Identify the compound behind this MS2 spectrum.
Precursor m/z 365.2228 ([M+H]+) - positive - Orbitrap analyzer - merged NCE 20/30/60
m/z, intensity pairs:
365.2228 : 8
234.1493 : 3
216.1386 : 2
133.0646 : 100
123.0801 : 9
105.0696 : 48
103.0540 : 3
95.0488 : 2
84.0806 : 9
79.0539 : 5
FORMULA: C23H28N2O2
GROUPS: amide; benzene ring; pyrrolidine
SMILES: Cc1cccc(C(=O)NC2(C)CCN(C(=O)c3cccc(C)c3C)C2)c1C
NAME: N-[1-(2,3-dimethylbenzoyl)-3-methylpyrrolidin-3-yl]-2,3-dimethylbenzamide
